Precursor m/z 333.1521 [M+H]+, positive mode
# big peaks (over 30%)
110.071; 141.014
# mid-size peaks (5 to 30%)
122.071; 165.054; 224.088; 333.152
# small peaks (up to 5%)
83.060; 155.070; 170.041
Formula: C17H18F2N4O
Fragments: 141.014 C7H3F2O+; 122.071 C6H8N3+; 110.071 C5H8N3+
Groups: amide; benzene ring; piperidine; pyrimidine; aryl fluoride
Smiles: Cc1cc(NC2CCN(C(=O)c3c(F)cccc3F)CC2)ncn1
Instrument: Orbitrap ID-X
Collision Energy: NCE 45
